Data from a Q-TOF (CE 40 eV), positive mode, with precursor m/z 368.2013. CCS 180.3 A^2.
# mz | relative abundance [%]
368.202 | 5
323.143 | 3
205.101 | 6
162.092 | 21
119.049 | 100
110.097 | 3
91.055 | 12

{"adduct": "[M+H]+", "candidate_formulas": "C18H29N3O3S (+2.9 ppm), C19H22FN7 (+5.3 ppm), C15H33N3O3S2 (-6.3 ppm), C15H31ClFN5S (-8.8 ppm); 43 CHNOPSFCl formulas within 10 ppm", "formula": "C18H29N3O3S", "fragments": "323.143 C16H23N2O3S+, 162.092 C10H12NO+, 119.049 C8H7O+, 110.097 C7H12N+, 91.055 C7H7+", "smiles": "CN(C)C(=O)c1cccc(CN2CCCCC2CCNS(C)(=O)=O)c1"}
